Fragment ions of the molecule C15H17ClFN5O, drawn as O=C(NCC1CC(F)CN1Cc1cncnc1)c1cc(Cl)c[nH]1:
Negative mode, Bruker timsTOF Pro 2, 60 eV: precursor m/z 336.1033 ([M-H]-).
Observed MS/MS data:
79.029,"4"(C4H3N2-) 98.988,"12"(C4H2ClN-) 98.990,"7" 99.996,"100"(C4H3ClN-) 108.056,"4"(C5H6N3-) 126.983,"3" 143.001,"8"(C5H4ClN2O-) 187.075,"2"
